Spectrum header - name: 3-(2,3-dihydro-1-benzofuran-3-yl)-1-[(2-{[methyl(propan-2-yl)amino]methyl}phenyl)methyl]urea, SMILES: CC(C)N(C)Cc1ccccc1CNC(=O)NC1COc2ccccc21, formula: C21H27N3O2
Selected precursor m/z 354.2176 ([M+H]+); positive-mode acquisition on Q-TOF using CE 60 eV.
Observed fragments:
strong (>30%): 91.0548 93.0706 120.0817
medium (5-30%): 77.0397 105.0708 118.0659 119.0505 146.0611
weak (<5%): 117.0581 128.0504
CCS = 182.6
